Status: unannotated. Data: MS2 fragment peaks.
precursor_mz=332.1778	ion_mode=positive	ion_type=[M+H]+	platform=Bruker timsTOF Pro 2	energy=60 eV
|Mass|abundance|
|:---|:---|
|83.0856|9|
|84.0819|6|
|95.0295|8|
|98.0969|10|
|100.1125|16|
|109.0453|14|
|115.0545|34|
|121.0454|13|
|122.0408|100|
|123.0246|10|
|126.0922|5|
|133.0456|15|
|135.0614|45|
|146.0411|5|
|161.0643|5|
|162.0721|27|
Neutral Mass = 331.1696
Precursor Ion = C18H23FN3O2+
Fragments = 162.0721 C10H9FN+, 146.0411 C9H5FN+, 109.0453 C7H6F+, 100.1125 C6H14N+, 98.0969 C6H12N+, 95.0295 C6H4F+, 84.0819 C5H10N+, 83.0856 C6H11+
Formula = C18H22FN3O2
Name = N-{2-[2-(4-fluorophenyl)-1,3-oxazol-4-yl]ethyl}-3-methylpiperidine-1-carboxamide
Smiles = CC1CCCN(C(=O)NCCc2coc(-c3ccc(F)cc3)n2)C1
